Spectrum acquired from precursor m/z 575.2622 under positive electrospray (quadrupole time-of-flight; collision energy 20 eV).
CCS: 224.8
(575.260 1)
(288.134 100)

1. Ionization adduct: [2M+H]+
2. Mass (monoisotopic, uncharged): 287.1270
3. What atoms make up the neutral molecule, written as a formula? C15H17N3O3
